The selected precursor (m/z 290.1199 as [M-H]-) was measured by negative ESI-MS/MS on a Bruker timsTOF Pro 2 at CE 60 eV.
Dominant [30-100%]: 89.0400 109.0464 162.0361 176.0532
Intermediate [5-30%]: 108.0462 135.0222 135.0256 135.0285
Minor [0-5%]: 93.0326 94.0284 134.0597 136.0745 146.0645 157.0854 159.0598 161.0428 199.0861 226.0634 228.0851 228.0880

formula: C16H18FNO3
fragments: 226.0634 C14H10O3-, 176.0532 C10H7FNO-, 162.0361 C9H5FNO-, 161.0428 C10H6FO-, 135.0256 C8H4FO-, 109.0464 C7H6F-, 89.0400 C7H5-
smiles: Cc1cc(F)ccc1C(=O)N1CCC2(CC1)CC2C(=O)O
name: 6-(4-fluoro-2-methylbenzoyl)-6-azaspiro[2.5]octane-1-carboxylic acid
